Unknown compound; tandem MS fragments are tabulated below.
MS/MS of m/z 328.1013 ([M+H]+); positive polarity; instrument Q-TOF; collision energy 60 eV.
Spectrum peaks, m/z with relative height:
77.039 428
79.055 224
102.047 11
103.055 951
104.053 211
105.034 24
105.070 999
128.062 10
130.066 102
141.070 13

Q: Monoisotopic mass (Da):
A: 327.0929
Q: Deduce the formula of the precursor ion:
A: C18H18NO3S+
Q: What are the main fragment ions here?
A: 130.066 C9H8N+, 105.070 C8H9+, 103.055 C8H7+, 79.055 C6H7+, 77.039 C6H5+
Q: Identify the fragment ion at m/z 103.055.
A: C8H7+
Q: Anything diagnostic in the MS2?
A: 77.039 = phenyl
Q: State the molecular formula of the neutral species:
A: C18H17NO3S
Q: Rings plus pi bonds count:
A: 11
Q: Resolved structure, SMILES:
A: c1cccc(-c2nc(CS(=O)(=O)Cc3cccc(C)c3)co2)c1
Q: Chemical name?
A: 4-{[(3-methylphenyl)methanesulfonyl]methyl}-2-phenyl-1,3-oxazole
